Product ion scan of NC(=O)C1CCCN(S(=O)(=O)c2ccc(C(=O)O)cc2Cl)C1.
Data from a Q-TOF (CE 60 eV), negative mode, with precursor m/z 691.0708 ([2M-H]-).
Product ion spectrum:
1) 98.0617, 15 = C5H8NO-
2) 98.9307, 6
3) 110.9991, 16 = C6H4Cl-
4) 111.0029, 8
5) 174.9628, 100 = C6H4ClO2S-
6) 189.9707, 4
7) 258.0406, 11
CCS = 231.7
